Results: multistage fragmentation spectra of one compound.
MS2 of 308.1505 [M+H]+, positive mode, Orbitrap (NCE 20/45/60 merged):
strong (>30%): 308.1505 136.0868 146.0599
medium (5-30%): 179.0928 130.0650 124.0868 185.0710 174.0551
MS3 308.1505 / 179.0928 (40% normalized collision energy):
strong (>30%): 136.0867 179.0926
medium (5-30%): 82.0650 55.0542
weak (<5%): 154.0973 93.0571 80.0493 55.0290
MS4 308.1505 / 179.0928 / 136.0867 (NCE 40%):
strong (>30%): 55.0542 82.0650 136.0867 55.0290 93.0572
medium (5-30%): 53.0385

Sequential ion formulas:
C17H18N5O+, minus C9H7N gives C8H11N4O+, minus CHNO gives C7H10N3+
{"formula": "C17H17N5O", "smiles": "C(=O)(NCc1nnc2n1CCCC2)c1ccc2ccccc2n1"}
